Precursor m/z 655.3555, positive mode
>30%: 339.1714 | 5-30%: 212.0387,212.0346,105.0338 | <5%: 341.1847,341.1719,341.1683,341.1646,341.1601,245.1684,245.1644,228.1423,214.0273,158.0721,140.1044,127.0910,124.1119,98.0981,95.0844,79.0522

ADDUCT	[2M+Na]+
NEUTRAL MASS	316.1821
FORMULA	C15H28N2O3S
PRECURSOR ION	C30H56N4NaO6S2+
RDBE	3
SMILES	CC(C)N(CC1CCC1)C(=O)NCC1CCS(=O)(=O)CC1
INSTRUMENT	Bruker timsTOF Pro 2
COLLISION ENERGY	60 eV
CCS	251.3
